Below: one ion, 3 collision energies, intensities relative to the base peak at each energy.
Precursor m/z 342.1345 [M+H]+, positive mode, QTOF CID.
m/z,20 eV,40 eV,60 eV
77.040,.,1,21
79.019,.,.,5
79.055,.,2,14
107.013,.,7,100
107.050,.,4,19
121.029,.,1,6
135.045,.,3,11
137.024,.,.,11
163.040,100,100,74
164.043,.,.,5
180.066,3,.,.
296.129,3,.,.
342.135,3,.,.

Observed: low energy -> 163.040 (C9H7O3+) base peak; high energy -> 107.013 (C6H3O2+) base peak.
- Product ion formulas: 163.040 C9H7O3+; 137.024 C7H5O3+; 135.045 C8H7O2+; 107.050 C7H7O+; 107.013 C6H3O2+; 79.055 C6H7+; 77.040 C6H5+
- Give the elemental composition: C19H19NO5
- Top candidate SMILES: Cc1cc(C)cc(C(NC(=O)c2cccc3c2OCCO3)C(=O)O)c1
